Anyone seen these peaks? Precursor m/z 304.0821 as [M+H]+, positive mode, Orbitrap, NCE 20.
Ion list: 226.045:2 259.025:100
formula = C16H17NOS2
precursor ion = C16H18NOS2+
smiles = Cc1sc(CN(C)C)c2c1C(=O)c1ccccc1CS2
